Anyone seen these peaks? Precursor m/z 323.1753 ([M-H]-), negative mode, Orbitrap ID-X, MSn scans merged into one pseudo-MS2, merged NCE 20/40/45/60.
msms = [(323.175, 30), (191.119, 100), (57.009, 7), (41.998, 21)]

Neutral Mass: 324.1838
Formula: C20H24N2O2
Precursor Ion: C20H23N2O2-
Name: 4-tert-butyl-N'-(3-phenylpropanoyl)benzohydrazide
Smiles: CC(C)(C)c1ccc(C(=O)NNC(=O)CCc2ccccc2)cc1
